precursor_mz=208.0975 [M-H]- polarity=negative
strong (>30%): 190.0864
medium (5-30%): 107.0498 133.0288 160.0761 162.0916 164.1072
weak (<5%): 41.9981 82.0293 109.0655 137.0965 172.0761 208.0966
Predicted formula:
C11H15NO3
Note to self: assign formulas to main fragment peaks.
190.0864 C11H12NO2-, 164.1072 C10H14NO-, 162.0916 C10H12NO-, 160.0761 C10H10NO-, 107.0498 C7H7O-
What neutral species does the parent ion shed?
H2O (water) to 190.0864, CO2 (carbon dioxide) to 164.1072, CH2O2 (formic acid (or H2O + CO)) to 162.0916
Any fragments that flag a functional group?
41.9981 = cyanate
Canonical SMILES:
O=C(O)C1CC=CCC1C(=O)NC1CC1
MS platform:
Orbitrap ID-X
Energy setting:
NCE 30%
